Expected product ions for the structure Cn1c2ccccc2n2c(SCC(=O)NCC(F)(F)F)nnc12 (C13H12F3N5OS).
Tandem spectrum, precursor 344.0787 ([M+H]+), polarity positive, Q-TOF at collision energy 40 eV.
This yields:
m/z (Th)	Relative intensity	annotation
245.0492	7	C11H9N4OS+
217.0541	3	C10H9N4S+
204.0469	39
203.0392	6
189.0361	4
177.0302	7
175.0329	100
173.0827	5	C9H9N4+
146.0720	41
131.0610	13
129.0450	4
119.0607	11
Ion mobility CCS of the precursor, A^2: 172.2
